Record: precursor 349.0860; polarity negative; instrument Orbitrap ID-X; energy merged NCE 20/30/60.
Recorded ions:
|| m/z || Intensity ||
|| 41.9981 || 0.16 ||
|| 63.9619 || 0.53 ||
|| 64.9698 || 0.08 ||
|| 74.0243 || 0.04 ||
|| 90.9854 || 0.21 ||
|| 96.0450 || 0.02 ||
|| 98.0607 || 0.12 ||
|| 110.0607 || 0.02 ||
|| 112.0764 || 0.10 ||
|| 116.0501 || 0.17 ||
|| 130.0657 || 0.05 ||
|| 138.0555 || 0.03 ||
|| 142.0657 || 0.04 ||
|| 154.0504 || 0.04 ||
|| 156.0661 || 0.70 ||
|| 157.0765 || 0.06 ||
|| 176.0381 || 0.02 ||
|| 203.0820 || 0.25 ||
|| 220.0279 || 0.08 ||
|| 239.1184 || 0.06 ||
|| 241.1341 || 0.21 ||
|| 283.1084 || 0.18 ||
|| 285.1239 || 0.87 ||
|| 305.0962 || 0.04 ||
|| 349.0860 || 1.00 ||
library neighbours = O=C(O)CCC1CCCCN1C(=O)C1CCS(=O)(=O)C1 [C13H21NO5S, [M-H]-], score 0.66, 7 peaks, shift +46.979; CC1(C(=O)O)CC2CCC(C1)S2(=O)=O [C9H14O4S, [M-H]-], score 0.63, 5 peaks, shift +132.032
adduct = [M-H]-
candidate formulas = C16H18N2O5S (-1.0 ppm), C14H15ClF4N4 (+3.3 ppm), C16H16ClFN4O2 (-3.7 ppm), C17H14N6OS (-4.9 ppm); 55 CHNOPSFCl formulas within 5 ppm
formula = C16H18N2O5S
precursor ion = C16H17N2O5S-
fragments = 285.1239 C16H17N2O3-, 156.0661 C7H10NO3-, 63.9619 O2S-
neutral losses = O2S (sulfur dioxide) to 285.1239
diagnostic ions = 41.9981 = cyanate
groups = carboxylic acid, amide, sulfone, benzene ring, indole
smiles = O=S1(=O)CCC(C(=O)NC(Cc2c[nH]c3ccccc23)C(=O)O)C1
